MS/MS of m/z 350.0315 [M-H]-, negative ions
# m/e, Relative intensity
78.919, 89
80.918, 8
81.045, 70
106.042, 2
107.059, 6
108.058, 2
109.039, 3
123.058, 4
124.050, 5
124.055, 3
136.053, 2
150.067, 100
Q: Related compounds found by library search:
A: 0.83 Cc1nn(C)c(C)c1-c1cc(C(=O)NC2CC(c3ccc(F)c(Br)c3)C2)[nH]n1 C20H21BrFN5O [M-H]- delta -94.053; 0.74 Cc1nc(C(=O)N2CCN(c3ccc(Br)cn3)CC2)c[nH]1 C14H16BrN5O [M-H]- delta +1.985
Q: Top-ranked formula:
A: C15H15BrFN3O
Q: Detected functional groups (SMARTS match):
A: amide, benzene ring, pyrazole, aryl fluoride, aryl bromide
Q: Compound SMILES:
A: Cc1cc(C(=O)NC2CC(c3ccc(F)c(Br)c3)C2)[nH]n1
Q: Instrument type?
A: Bruker timsTOF Pro 2
Q: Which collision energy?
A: 40 eV
Q: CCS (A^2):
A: 184.0
